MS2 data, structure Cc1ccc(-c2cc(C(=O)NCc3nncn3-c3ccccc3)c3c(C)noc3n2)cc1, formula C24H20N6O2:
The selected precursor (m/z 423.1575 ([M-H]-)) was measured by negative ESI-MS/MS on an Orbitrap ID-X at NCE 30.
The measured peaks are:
117.0459 417 C7H5N2-
171.0677 114 C9H7N4-
182.0611 999
199.0625 245 C10H7N4O-
223.0878 215 C14H11N2O-
315.1141 150
342.1247 479
423.1578 58 C24H19N6O2-
